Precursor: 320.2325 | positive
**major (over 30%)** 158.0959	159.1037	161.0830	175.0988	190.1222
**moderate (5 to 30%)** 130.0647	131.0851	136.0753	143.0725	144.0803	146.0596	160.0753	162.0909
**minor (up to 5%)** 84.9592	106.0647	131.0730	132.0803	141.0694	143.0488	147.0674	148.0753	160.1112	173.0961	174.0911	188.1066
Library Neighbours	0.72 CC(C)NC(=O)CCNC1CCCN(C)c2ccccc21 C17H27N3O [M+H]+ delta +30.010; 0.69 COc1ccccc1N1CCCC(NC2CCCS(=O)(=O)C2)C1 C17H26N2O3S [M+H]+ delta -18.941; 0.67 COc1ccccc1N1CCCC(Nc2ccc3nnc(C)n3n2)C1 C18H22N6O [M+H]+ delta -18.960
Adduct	[M+H]+
Formula	C18H29N3O2
Smiles	C1(N2CCN(CCO)CC2)CCCc2c(ccc(N)c2OC)C1
Instrument	Orbitrap ID-X
Collision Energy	NCE 60
